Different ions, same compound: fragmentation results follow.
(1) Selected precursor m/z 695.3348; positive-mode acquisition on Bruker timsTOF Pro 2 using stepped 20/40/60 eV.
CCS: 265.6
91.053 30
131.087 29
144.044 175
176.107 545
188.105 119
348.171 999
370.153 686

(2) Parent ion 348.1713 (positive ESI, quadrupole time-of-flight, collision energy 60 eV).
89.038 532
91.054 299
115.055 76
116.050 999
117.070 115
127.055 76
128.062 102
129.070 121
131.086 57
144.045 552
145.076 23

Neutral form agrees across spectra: 347.1638 from 695.3348 as [2M+H]+, 347.1640 from 348.1713 as [M+H]+.
- Determine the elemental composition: C21H21N3O2
- Identify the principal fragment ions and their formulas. from the [2M+H]+ precursor, 348.171 C21H22N3O2+; 188.105 C12H14NO+; 176.107 C11H14NO+; 144.044 C9H6NO+; 91.053 C7H7+
- SMILES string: Cc1ccc(C(=O)NCC2CC(=O)N(C)C2c2ccccc2)cc1C#N
- Common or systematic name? 3-cyano-4-methyl-N-{[(2R,3S)-1-methyl-5-oxo-2-phenylpyrrolidin-3-yl]methyl}benzamide
